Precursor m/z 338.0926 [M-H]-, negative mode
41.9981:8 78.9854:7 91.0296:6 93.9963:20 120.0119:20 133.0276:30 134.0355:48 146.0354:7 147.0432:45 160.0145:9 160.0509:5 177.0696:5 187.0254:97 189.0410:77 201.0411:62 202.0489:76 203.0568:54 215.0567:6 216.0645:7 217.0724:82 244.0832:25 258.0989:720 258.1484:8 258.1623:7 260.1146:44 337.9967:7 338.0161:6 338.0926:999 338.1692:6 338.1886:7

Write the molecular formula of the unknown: C13H17N5O4S. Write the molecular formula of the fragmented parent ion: C13H16N5O4S-. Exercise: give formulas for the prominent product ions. 258.0989 C12H12N5O2-, 217.0724 C10H9N4O2-, 203.0568 C9H7N4O2-, 202.0489 C9H6N4O2-, 201.0411 C9H5N4O2-, 189.0410 C8H5N4O2-, 187.0254 C8H3N4O2-, 134.0355 C6H4N3O-. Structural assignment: CC1CN(C(=O)c2cnc3[nH]c(=O)[nH]c3c2)CCN1S(C)(=O)=O. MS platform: Orbitrap ID-X. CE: NCE 20/45/60 merged.
